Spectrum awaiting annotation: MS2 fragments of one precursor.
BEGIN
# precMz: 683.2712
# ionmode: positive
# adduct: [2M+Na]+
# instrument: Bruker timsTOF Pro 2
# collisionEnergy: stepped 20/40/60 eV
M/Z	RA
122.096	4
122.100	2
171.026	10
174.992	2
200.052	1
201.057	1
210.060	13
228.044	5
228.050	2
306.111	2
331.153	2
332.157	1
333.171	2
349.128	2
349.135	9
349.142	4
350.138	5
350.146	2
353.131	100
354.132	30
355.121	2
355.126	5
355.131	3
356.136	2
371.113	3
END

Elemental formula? C18H22N2O2S
Output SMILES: Cc1cccc(C)c1NC(=O)CN(C)C(=O)CCc1cccs1
